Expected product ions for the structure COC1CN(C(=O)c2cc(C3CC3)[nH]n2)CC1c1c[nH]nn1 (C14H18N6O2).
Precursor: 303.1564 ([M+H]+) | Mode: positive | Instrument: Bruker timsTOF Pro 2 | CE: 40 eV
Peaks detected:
S (30-100%): 135.0558 [C7H7N2O+]. M (5-30%): 77.0388	79.0542	80.0496 [C5H6N+]	108.0681 [C6H8N2+]	137.0824 [C6H9N4+]. W (0-5%): 84.0806 [C5H10N+]	92.0497 [C6H6N+]	138.1283	169.1097 [C7H13N4O+]	181.0435.
CCS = 172.6
